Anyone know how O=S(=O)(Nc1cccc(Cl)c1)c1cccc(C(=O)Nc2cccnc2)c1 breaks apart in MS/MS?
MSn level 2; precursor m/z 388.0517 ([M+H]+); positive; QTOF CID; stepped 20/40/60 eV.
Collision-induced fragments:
No.         MZ          intensity %
-----------------------------------
1           96.045      12
2           127.019     36
3           169.077     9
4           170.061     9
5           197.072     6
6           198.079     100
7           388.052     68
